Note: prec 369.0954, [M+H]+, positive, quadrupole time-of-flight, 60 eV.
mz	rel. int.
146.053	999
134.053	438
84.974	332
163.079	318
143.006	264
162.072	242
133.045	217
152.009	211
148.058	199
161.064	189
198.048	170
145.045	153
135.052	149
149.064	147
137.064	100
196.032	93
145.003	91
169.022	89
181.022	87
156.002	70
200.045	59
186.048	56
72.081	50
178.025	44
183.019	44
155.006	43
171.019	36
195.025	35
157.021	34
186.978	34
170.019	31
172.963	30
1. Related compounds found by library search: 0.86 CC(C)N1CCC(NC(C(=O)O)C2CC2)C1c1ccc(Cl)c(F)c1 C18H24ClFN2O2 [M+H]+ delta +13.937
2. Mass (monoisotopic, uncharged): 368.0874
3. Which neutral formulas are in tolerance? C16H18ClFN4OS (+2.0 ppm), C10H18Cl2F4N6 (-6.8 ppm), C9H19ClF2N4O7 (-7.9 ppm), C8H19F3N6O3S2 (-8.4 ppm), C17H21O5PS (+9.2 ppm); 150 CHNOPSFCl formulas within 10 ppm
4. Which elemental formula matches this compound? C16H18ClFN4OS
5. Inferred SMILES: CC(C)N1CCC(NC(=O)c2csnn2)C1c1ccc(Cl)c(F)c1
